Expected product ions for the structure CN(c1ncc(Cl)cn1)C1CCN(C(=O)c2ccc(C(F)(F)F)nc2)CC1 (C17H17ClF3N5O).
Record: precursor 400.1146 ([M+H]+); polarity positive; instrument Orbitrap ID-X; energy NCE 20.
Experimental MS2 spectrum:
91.054,"2" 144.032,"11"(C5H7ClN3+) 156.032,"5"(C6H7ClN3+) 174.016,"14"(C7H3F3NO+) 257.090,"100"(C12H12F3N2O+) 400.114,"28"(C17H18ClF3N5O+)
